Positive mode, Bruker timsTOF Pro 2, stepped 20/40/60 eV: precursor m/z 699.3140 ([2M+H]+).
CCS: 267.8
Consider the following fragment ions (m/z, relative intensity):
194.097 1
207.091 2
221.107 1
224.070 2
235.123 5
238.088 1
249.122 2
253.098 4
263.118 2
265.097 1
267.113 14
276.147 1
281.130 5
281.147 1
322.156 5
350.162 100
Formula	C19H19N5O2
Rdbe	13
Smiles	CCN1CC(=Cc2cnnn2C)c2nc3ccccc3c(C(=O)O)c2C1
